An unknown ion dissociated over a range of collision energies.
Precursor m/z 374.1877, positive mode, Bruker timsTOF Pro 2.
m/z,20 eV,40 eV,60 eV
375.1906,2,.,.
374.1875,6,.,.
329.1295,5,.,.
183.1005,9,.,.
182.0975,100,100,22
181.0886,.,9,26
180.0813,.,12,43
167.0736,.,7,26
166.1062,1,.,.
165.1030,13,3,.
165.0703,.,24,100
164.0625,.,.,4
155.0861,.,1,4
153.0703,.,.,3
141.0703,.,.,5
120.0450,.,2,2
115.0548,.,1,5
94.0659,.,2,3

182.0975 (C13H12N+) rules the low-energy spectrum, and 165.0703 (C13H9+) rules the high-energy one.
ADDUCT	[M+H]+
FRAGMENTS	182.0975 C13H12N+; 181.0886 C13H11N+; 180.0813 C13H10N+; 167.0736 C12H9N+; 165.1030 C9H13N2O+; 165.0703 C13H9+
FORMULA	C23H23N3O2
SMILES	CCNC(=O)c1cccc(NC(=O)CNc2ccccc2-c2ccccc2)c1
